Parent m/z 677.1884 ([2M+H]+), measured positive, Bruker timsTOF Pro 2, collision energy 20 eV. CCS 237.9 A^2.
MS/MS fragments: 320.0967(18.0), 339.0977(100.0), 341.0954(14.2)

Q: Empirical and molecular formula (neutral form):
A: C13H17F3N2O3S
